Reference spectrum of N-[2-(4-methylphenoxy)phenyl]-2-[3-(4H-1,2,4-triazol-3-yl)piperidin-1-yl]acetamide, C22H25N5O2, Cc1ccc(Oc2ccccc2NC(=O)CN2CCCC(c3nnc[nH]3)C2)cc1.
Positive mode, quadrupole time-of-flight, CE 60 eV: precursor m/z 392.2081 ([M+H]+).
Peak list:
|Peak m/z|Abund|Ion|
|-----|-----|-----|
|78.0340|58|C5H4N+|
|95.0607|82|C5H7N2+|
|96.0559|156|C4H6N3+|
|96.0811|124|C6H10N+|
|122.0719|999|C6H8N3+|
|136.0876|82|C7H10N3+|
|137.0832|70|C6H9N4+|
|165.1143|502|C8H13N4+|
CCS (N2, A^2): 200.2
